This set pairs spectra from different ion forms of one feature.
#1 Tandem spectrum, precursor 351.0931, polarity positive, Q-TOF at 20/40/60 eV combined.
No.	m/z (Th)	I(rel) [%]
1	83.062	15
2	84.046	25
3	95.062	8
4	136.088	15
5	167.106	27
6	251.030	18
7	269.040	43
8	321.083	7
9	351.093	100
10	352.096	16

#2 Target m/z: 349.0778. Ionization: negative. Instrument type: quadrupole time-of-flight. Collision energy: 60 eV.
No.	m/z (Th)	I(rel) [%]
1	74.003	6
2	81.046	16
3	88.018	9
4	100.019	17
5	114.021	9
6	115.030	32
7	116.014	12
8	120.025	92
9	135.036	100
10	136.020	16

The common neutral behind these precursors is 350.0858 from 351.0931 as [M+H]+; 350.0851 from 349.0778 as [M-H]-.
formula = C15H15FN4O3S
fragments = from the [M+H]+ precursor, 321.083 C14H14FN4O2S+; 269.040 C11H10FN2O3S+; 251.030 C11H8FN2O2S+; 84.046 C4H6NO+; 83.062 C4H7N2+
name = 2-cyano-3-fluoro-N-[(2R,3S)-2-(1-methyl-1H-pyrazol-4-yl)oxolan-3-yl]benzene-1-sulfonamide
smiles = Cn1cc(C2OCCC2NS(=O)(=O)c2cccc(F)c2C#N)cn1
